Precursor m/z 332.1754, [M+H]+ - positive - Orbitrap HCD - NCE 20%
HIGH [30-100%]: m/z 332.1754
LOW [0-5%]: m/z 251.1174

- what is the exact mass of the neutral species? 331.1685
- Formulas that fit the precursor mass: C21H21N3O (-1.0 ppm), C12H27ClFN3O4 (+2.1 ppm), C10H26FN5O4S (-2.5 ppm), C11H27FN3O5P (+2.7 ppm); 17 CHNOPSFCl formulas within 5 ppm
- Based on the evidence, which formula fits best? C21H21N3O
- Structure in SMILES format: c1(C(=O)N2CCCC2)cc(Nc2ccccc2)c2cc(C)ccc2n1
